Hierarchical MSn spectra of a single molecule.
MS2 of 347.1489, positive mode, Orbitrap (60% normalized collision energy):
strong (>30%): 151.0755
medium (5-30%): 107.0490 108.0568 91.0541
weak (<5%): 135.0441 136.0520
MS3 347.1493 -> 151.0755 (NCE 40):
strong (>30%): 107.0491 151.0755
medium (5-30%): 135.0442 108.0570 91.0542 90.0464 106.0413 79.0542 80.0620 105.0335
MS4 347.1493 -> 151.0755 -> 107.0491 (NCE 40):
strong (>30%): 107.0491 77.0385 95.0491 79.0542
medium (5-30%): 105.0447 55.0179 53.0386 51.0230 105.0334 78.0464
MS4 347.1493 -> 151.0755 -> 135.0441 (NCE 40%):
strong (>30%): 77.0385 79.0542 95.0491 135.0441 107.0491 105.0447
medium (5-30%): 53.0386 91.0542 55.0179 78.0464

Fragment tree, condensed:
C19H23O6+ -(C10H12O4)-> C9H11O2+ -(C2H4O)-> C7H7O+
C19H23O6+ -(C10H12O4)-> C9H11O2+ -(CH4)-> C8H7O2+
Precursor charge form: [M+H]+. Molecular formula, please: C19H22O6. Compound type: Phenylpropanoids and polyketides > Linear 1,3-diarylpropanoids > Chalcones and dihydrochalcones. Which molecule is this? 3-(3,4-dimethoxyphenyl)-1-(2-hydroxy-4,6-dimethoxyphenyl)propan-1-one. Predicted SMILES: COc1cc(O)c(C(=O)CCc2ccc(OC)c(OC)c2)c(OC)c1. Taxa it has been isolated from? Garcinia nervosa.
